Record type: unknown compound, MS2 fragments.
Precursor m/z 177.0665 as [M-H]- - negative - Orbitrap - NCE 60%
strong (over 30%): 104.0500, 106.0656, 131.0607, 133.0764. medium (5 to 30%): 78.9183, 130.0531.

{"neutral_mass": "178.0742", "precursor_ion": "C9H9N2O2-", "fragments": "133.0764 C8H9N2-, 131.0607 C8H7N2-, 130.0531 C8H6N2-, 106.0656 C7H8N-, 104.0500 C7H6N-", "formula": "C9H10N2O2", "rdbe": "6", "smiles": "Nc1ncc2c(c1C(=O)O)CCC2"}
